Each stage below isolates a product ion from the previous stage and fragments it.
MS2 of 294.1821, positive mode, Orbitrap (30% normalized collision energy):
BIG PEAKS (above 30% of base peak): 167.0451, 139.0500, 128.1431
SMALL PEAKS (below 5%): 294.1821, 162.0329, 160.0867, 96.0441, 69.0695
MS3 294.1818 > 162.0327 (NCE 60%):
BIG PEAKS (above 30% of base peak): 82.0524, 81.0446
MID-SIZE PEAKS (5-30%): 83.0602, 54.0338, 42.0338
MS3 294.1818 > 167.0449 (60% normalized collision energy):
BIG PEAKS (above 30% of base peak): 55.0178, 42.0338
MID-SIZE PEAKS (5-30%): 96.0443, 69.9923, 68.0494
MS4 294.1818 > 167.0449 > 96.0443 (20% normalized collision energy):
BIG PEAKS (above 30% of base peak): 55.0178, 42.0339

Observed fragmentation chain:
C15H24N3O3+ -(C8H17N)-> C7H7N2O3+ -(C2HNO2)-> C5H6NO+
Adduct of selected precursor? [M+H]+
What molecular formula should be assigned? C15H23N3O3
Predicted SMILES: Cc1[nH]c(=O)[nH]c(=O)c1CC(=O)N1CC(C)CCCC1C
